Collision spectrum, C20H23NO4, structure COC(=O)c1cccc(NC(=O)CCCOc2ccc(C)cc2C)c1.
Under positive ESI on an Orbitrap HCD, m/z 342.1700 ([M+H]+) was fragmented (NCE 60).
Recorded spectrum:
[69.033, 0.23] [120.044, 0.34] [135.044, 0.51] [135.080, 0.26] [136.039, 0.14] [145.101, 0.12] [146.023, 0.10] [150.055, 1.00] [153.054, 0.07] [178.050, 0.65] [188.070, 0.16] [220.097, 0.20]
